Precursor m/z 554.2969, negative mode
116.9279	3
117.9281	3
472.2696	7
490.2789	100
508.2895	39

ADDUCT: [M+HCOO]-
FORMULA: C27H43NO8
FRAGMENTS: 508.2895 C27H42NO8-, 490.2789 C27H40NO7-, 472.2696 C27H38NO6-
NEUTRAL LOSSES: CH2O2 (formic acid from the adduct) to 508.2895
SMILES: CC1CCC2N(C1)CC1C(C(O)C(O)C3(O)C1CC14OC5(O)C(O)CCC1(C)C5CC(O)C34)C2(C)O
NAME: Germine
REPORTED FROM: Veratrum dahuricum, Veratrum album, Veratrum viride, Veratrum taliense
INSTRUMENT: Orbitrap ID-X
COLLISION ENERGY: NCE 20%
